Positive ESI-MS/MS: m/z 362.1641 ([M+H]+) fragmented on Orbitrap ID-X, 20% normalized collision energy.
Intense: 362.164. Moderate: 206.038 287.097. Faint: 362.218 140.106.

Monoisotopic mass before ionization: 361.1572
Formulas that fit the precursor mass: C17H23N5O2S (-1.2 ppm), C15H17F2N9 (-1.9 ppm), C16H27NO6S (+2.5 ppm), C10H26ClFN7O2P (+2.8 ppm); 31 CHNOPSFCl formulas within 5 ppm
Molecular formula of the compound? C17H23N5O2S
Peak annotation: 287.097 C14H15N4OS+; 206.038 C9H8N3OS+; 140.106 C8H14NO+
Structural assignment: CCc1csc(-n2cc(C(=O)N3CCC4OCCN(C)C4C3)cn2)n1
